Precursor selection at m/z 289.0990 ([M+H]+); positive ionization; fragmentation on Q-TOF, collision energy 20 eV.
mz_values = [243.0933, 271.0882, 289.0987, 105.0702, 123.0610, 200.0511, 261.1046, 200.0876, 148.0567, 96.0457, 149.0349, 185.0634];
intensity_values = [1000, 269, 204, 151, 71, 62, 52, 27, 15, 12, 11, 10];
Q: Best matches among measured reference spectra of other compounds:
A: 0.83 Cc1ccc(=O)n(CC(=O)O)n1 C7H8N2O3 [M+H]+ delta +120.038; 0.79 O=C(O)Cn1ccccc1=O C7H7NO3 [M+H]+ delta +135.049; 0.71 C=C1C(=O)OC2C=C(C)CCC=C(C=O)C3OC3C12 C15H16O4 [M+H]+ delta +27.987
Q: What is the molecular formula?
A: C15H13FN2O3
Q: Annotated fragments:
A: 271.0882 C15H12FN2O2+; 243.0933 C14H12FN2O+; 105.0702 C8H9+
Q: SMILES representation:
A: O=C(O)c1cc(C(=O)NC(C)c2ccc(F)cc2)ccn1
Q: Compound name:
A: 4-{[1-(4-fluorophenyl)ethyl]carbamoyl}pyridine-2-carboxylic acid
